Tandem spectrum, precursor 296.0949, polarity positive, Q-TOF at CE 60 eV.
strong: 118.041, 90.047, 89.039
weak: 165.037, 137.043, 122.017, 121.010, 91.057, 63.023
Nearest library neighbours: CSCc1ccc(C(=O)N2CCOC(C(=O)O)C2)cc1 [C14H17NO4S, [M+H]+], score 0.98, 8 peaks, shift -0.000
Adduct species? [M+H]+
Mass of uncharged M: 295.0878
Write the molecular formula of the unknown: C14H17NO4S
Write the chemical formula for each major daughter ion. 137.043 C8H9S+; 122.017 C7H6S+; 118.041 C8H6O+; 90.047 C7H6+; 89.039 C7H5+
Identify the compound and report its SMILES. CSCc1ccc(C(=O)N2CCOCC2C(=O)O)cc1
